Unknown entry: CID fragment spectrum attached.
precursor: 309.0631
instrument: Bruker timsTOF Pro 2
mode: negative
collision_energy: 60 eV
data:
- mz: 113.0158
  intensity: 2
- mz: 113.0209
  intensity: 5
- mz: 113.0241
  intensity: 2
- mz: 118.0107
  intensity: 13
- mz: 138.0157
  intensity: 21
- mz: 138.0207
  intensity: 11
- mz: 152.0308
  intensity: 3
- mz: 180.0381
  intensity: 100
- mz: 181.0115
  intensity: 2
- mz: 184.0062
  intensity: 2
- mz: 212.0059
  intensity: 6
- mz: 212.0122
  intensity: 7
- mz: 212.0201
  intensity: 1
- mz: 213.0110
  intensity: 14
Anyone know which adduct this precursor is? [M-H]-. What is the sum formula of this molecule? C13H12F2N4OS. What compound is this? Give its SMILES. CN1CCC(Sc2n[nH]c(-c3cc(F)cc(F)c3)n2)C1=O. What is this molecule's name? 3-{[5-(3,5-difluorophenyl)-1H-1,2,4-triazol-3-yl]sulfanyl}-1-methylpyrrolidin-2-one.
